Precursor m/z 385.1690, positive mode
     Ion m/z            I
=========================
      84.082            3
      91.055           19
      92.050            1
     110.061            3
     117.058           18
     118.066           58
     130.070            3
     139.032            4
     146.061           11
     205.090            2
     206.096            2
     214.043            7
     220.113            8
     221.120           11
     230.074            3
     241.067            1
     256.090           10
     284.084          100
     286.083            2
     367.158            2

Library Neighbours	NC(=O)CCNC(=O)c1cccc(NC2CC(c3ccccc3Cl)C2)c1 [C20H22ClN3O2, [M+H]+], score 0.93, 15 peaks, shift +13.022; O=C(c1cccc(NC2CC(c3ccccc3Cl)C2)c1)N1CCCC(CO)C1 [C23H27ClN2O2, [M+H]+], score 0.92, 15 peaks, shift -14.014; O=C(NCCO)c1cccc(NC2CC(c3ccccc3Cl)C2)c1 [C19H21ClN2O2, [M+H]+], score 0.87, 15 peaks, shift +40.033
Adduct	[M+H]+
Formula	C22H25ClN2O2
Precursor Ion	C22H26ClN2O2+
Smiles	O=C(c1cccc(NC2CC(c3ccccc3Cl)C2)c1)N1CCCC(O)C1
Instrument	Bruker timsTOF Pro 2
Collision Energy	40 eV
Ccs	199.3
